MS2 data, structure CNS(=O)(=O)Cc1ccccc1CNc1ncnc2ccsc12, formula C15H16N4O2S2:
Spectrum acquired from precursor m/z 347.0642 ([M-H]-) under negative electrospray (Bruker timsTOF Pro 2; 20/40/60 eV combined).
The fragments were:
+++, >30%: 93.9958 [CH4NO2S-]	252.0597 [C14H10N3S-]. ++, 5-30%: 116.0497 [C8H6N-]	135.0022 [C6H3N2S-]	150.0125 [C6H4N3S-]	347.0637 [C15H15N4O2S2-]. +, <5%: 225.0494 [C13H9N2S-].
CCS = 197.0
